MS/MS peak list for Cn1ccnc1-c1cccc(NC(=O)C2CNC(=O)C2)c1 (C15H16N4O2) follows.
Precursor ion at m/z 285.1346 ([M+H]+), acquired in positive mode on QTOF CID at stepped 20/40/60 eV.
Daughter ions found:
-----
peak 285.1359 999
peak 228.1137 395
peak 256.1086 257
peak 268.1085 113
peak 200.0822 100
peak 174.1026 94
peak 173.0943 93
peak 145.0764 73
peak 146.0834 61
peak 157.0761 57
peak 172.0870 47
peak 226.0981 23
peak 156.0682 21
-----
